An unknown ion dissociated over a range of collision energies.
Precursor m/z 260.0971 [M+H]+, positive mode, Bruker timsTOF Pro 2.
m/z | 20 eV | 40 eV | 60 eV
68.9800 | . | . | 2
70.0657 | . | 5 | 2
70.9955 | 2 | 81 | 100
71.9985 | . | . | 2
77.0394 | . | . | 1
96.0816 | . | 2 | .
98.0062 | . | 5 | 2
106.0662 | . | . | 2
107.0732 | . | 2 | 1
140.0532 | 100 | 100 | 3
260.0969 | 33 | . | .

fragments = 140.0532 C7H10NS+
formula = C12H13N5S
smiles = CC(C)c1nc(CNc2ncncc2C#N)cs1
